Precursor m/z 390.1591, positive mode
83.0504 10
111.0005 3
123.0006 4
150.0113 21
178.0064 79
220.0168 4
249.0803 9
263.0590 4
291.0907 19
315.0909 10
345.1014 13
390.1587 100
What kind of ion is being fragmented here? [M+H]+. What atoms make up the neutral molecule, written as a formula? C20H24ClN3O3. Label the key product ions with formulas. 345.1014 C18H18ClN2O3+; 315.0909 C17H16ClN2O2+; 291.0907 C15H16ClN2O2+; 249.0803 C13H14ClN2O+; 220.0168 C11H7ClNO2+; 178.0064 C9H5ClNO+; 150.0113 C8H5ClN+; 83.0504 C5H7O+. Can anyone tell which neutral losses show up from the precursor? C2H7N (dimethylamine or ethylamine) to 345.1014. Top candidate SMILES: CCN1CCN(C(=O)c2c(-c3ccccc3Cl)noc2C)CC12CCOC2. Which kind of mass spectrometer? Bruker timsTOF Pro 2. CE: 20/40/60 eV combined. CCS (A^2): 187.0.
